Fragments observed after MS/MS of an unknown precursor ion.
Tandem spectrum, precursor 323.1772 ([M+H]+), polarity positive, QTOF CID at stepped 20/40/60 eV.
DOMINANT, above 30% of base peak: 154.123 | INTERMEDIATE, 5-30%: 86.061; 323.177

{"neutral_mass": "322.1693", "precursor_ion": "C17H24FN2O3+", "fragments": "154.123 C9H16NO+; 86.061 C4H8NO+", "formula": "C17H23FN2O3", "rdbe": "7", "groups": "amide; methoxy; tertiary amine; benzene ring; morpholine; aryl fluoride", "smiles": "COc1cc(NC(=O)C2COCCN2CC2CCC2)ccc1F"}
